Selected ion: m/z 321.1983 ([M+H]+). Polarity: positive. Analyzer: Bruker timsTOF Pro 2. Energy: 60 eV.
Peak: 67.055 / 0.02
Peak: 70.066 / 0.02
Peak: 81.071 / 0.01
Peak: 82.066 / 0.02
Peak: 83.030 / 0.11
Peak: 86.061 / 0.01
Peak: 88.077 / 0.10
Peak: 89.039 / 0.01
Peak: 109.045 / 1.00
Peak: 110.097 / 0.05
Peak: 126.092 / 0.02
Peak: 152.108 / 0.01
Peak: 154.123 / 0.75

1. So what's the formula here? C18H25FN2O2
2. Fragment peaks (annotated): 154.123 C9H16NO+; 109.045 C7H6F+; 88.077 C4H10NO+
3. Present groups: amide, tertiary amine, benzene ring, morpholine, aryl fluoride
4. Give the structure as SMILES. O=C(CC1(N2CCOCC2)CCCC1)NCc1ccc(F)cc1
